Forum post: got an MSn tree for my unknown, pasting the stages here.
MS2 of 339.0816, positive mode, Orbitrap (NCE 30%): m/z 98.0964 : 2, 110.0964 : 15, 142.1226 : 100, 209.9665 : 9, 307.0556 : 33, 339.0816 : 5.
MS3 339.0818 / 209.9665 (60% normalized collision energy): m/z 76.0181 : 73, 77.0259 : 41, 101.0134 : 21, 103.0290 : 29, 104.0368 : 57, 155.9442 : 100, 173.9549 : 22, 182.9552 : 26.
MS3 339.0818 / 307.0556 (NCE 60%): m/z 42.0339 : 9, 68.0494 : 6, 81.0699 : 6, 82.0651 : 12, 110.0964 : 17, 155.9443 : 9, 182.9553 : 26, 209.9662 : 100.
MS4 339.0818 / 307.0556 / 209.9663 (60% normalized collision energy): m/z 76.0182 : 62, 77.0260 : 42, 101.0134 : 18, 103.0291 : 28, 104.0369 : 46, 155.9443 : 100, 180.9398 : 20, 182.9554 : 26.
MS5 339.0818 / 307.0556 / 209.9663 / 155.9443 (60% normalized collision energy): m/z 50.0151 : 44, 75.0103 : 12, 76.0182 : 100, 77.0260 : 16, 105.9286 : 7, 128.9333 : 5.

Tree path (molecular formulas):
C14H20BrN4O+, minus C7H15NO gives C7H5BrN3+
C14H20BrN4O+, minus CH4O gives C13H16BrN4+, minus C6H11N gives C7H5BrN3+, minus C2H2N2 gives C5H3BrN+
Name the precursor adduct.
[M+H]+
Proposed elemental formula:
C14H19BrN4O
Structure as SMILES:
C(Nc1ncc(Br)cc1C#N)C1(COC)CCNCC1
